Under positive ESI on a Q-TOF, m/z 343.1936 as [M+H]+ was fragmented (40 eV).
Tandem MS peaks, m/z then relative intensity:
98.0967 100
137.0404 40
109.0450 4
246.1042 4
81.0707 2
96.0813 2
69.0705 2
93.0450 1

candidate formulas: C18H30O4S (-0.5 ppm), C13H31ClN4O2S (+2.0 ppm), C19H23FN4O (+2.1 ppm), C14H30O9 (-7.8 ppm), C13H28ClFN4O3 (+8.6 ppm); 42 CHNOPSFCl formulas within 10 ppm
formula: C19H23FN4O
smiles: Cc1ccc(F)c(C(=O)N(Cc2cncnc2)C2CCCNCC2)c1
